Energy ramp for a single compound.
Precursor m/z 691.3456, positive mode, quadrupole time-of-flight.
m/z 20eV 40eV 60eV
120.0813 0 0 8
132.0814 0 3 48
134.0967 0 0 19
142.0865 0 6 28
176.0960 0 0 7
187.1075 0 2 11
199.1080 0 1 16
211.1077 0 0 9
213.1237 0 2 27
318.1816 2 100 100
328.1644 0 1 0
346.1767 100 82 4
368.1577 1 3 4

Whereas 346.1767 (C18H24N3O4+) is the most intense fragment under gentle conditions, 318.1816 (C17H24N3O3+) prevails under harsh ones.
- In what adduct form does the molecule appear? [2M+H]+
- Formula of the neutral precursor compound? C18H23N3O4
- Output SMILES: O=C(O)CN1CCCCC(N2CCN(c3ccccc3)C(=O)C2)C1=O
